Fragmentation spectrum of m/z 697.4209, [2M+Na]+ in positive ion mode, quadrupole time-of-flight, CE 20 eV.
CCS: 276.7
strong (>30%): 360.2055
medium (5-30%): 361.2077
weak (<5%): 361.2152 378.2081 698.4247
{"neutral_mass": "337.2154", "formula": "C21H27N3O"}
